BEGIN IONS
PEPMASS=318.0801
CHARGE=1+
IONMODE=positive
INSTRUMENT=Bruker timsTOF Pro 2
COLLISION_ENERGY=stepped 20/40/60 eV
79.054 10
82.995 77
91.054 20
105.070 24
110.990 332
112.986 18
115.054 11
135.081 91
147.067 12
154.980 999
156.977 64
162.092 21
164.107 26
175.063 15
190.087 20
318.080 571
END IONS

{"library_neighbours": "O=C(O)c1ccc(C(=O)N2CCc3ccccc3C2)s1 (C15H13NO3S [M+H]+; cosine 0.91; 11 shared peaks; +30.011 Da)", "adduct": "[M+H]+", "formula": "C16H15NO4S", "smiles": "COc1cccc2c1CCN(C(=O)c1ccc(C(=O)O)s1)C2"}
